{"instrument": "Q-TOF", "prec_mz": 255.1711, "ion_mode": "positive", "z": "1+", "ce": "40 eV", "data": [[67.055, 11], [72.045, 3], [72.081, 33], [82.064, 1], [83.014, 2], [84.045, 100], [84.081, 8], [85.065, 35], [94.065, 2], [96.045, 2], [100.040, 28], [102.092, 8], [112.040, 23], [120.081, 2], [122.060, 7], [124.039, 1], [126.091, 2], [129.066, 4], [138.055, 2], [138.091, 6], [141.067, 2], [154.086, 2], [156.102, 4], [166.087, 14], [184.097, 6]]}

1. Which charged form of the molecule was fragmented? [M+H]+
2. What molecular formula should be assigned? C13H22N2O3
3. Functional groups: amide, lactam
4. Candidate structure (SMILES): CC(C)N1CC(C(=O)NCC2CCCO2)CC1=O
